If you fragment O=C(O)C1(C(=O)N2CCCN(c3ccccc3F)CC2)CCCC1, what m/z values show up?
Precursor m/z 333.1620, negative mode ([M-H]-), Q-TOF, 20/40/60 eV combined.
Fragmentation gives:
INTENSE (above 30% of base peak): 289.1721 [C17H22FN2O-], 193.1127 [C11H14FN2-], 173.1082 [C11H13N2-] | MODERATE (5-30%): 269.1656 [C17H21N2O-], 173.1159, 138.0927 [C8H12NO-], 136.0562 [C8H7FN-], 116.0495 [C8H6N-], 110.0407 [C6H5FN-], 70.0660 [C4H8N-] | FAINT (below 5%): 194.1204, 166.1266, 130.0646 [C9H8N-], 117.0448, 90.0330 [C6H4N-]
